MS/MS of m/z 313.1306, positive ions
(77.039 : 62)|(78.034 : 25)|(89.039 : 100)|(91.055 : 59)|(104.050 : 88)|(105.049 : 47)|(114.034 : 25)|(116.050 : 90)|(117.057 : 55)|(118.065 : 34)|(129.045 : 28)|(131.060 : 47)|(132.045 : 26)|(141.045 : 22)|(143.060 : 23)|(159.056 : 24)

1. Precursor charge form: [M+H]+
2. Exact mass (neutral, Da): 312.1222
3. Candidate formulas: C13H23ClF2N2S (-1.7 ppm), C8H18ClFN8O2 (+2.5 ppm), C16H16N4O3 (+3.5 ppm), C12H21FO8 (+4.1 ppm), C13H20ClF3N2O (+5.4 ppm); 41 CHNOPSFCl formulas within 10 ppm
4. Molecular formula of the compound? C16H16N4O3
5. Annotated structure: c12c(-c3nc(C4CCOC4)no3)cc(C3CC3)nc1onc2C
6. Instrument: Bruker timsTOF Pro 2
7. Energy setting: 60 eV
8. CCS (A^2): 176.6
